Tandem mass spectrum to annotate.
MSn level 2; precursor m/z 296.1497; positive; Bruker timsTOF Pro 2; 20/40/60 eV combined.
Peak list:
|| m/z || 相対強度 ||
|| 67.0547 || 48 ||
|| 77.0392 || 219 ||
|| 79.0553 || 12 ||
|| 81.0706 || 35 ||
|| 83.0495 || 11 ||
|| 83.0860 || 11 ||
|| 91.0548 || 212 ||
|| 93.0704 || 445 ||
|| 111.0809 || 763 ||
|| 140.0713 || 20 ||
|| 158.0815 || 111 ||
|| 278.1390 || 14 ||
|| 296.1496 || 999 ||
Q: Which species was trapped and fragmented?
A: [M+H]+
Q: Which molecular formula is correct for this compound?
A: C15H21NO5
Q: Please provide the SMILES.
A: O=C(C1OCC2CCCC21)N1CC2COCC2(C(=O)O)C1
